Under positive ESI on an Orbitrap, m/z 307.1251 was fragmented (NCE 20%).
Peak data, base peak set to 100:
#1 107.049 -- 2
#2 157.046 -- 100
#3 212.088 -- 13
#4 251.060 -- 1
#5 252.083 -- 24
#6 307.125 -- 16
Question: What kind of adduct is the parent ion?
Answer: [M+H]+
Question: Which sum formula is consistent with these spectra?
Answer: C16H16F2N2O2
Question: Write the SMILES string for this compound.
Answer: FC(F)Oc1ccc(CN2CC(Oc3ccncc3)C2)cc1
